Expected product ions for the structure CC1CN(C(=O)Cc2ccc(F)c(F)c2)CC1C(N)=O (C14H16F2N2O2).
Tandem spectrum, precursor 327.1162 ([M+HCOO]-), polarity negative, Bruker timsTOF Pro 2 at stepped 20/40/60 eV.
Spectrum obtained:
m/z 84.045 : 14 (C4H6NO-); 127.036 : 3 (C7H5F2-); 127.087 : 34 (C6H11N2O-); 153.015 : 53; 281.110 : 100 (C14H15F2N2O2-).
